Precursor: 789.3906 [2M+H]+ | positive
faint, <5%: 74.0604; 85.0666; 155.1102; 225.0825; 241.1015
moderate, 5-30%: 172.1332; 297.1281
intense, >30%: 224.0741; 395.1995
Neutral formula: C20H30N2O4S. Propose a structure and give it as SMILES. O=S1(=O)CCCN1c1cccc(C(C)NC2CCOC3(CCOCC3)C2)c1. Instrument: Bruker timsTOF Pro 2. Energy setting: 20/40/60 eV combined. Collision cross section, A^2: 272.3.
